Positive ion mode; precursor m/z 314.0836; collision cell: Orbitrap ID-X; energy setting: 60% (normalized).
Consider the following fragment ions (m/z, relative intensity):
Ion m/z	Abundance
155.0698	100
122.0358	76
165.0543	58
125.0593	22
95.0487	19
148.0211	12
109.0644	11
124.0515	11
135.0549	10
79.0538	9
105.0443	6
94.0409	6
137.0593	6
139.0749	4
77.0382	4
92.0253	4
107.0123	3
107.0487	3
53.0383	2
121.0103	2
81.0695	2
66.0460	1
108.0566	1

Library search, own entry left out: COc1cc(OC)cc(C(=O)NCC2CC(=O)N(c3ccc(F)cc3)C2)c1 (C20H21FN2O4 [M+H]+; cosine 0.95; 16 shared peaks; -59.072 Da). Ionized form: [M+H]+. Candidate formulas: C9H19N3O5S2 (-0.9 ppm), C17H15NO3S (-3.0 ppm), C8H17FN5O3PS (-3.4 ppm); 29 CHNOPSFCl formulas within 5 ppm. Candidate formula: C17H15NO3S. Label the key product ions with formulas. 165.0543 C9H9O3+, 148.0211 C8H6NS+, 125.0593 C7H9O2+, 124.0515 C7H8O2+, 122.0358 C7H6O2+, 109.0644 C7H9O+, 95.0487 C6H7O+, 79.0538 C6H7+. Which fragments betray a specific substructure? 77.0382 = phenyl. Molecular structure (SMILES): COc1cc(OC)cc(C(=O)Nc2ccc3sccc3c2)c1.
